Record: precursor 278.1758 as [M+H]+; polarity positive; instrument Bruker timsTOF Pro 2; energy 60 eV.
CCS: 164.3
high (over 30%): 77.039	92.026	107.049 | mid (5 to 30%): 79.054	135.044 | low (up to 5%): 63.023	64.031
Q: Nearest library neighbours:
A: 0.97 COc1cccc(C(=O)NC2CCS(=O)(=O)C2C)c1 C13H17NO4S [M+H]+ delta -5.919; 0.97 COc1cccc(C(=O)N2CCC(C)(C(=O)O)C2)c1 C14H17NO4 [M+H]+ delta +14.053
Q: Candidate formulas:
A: C9H23N7OS (+0.2 ppm), C13H24FNO4 (-1.5 ppm), C16H23NO3 (+2.6 ppm), C9H20FN7O2 (+8.2 ppm); 9 CHNOPSFCl formulas within 10 ppm
Q: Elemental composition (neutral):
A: C16H23NO3
Q: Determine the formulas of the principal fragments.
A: 135.044 C8H7O2+; 107.049 C7H7O+; 92.026 C6H4O+; 79.054 C6H7+; 77.039 C6H5+; 63.023 C5H3+
Q: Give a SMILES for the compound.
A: COc1cccc(C(=O)N2CCCOC(C(C)C)C2)c1
Q: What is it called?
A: 4-(3-methoxybenzoyl)-2-(propan-2-yl)-1,4-oxazepane
